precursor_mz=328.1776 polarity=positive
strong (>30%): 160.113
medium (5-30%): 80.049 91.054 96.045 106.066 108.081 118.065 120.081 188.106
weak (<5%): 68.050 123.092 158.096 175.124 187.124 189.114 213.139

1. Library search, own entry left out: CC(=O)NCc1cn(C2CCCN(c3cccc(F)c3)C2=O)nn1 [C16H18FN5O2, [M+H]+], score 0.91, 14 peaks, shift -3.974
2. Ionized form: [M+H]+
3. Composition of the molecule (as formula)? C17H21N5O2
4. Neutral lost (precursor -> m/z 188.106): C5H8N4O
5. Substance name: N-({1-[1-(4-methylphenyl)-2-oxopiperidin-3-yl]-1H-1,2,3-triazol-4-yl}methyl)acetamide
6. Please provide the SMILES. CC(=O)NCc1cn(C2CCCN(c3ccc(C)cc3)C2=O)nn1
7. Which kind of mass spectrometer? Bruker timsTOF Pro 2
8. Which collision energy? 40 eV
9. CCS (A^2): 184.2
